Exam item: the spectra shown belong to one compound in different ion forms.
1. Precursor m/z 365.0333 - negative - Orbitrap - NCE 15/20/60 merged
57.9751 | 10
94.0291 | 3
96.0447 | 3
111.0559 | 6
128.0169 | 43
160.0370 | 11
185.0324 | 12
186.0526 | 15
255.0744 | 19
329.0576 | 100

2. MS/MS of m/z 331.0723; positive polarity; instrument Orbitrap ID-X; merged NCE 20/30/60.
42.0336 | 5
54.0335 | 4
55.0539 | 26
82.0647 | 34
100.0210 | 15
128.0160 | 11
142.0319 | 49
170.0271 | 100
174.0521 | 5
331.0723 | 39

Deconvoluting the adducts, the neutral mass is 330.0639 from 365.0333 as [M+Cl]-, 330.0650 from 331.0723 as [M+H]+.
What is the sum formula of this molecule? C14H13F3N2O2S
What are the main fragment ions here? from the [M+H]+ precursor, 170.0271 C7H8NO2S+; 142.0319 C6H8NOS+; 128.0160 C5H6NOS+; 100.0210 C4H6NS+; 42.0336 C2H4N+
Structure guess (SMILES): Cc1nc(SCC(=O)Nc2cccc(C(F)(F)F)c2)oc1C
